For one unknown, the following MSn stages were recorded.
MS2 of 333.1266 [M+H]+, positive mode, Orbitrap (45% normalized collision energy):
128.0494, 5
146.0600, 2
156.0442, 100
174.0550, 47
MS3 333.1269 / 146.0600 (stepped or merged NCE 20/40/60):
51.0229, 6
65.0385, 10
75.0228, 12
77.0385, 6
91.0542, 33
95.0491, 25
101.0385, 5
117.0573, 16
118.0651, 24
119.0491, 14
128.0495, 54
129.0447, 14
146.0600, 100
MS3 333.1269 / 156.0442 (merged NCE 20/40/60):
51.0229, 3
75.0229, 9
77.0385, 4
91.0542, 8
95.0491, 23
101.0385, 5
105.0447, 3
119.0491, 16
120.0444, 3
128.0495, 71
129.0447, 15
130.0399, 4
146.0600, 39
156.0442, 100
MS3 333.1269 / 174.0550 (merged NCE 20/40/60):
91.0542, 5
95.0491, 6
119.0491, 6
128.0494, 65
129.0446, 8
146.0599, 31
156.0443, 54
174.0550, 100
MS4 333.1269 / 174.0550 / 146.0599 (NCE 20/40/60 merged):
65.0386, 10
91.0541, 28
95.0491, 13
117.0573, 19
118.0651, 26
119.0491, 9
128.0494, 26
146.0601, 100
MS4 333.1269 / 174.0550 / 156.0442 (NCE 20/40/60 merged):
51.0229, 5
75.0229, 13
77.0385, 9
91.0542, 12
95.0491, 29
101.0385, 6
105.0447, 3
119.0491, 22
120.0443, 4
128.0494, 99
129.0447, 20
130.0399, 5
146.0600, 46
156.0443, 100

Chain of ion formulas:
C17H21N2O3S+, minus C7H15NO2S gives C10H6NO+
{"formula": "C17H20N2O3S", "smiles": "CS(=O)(=O)C1CCCN(C(=O)c2cccc3cccnc23)CC1"}
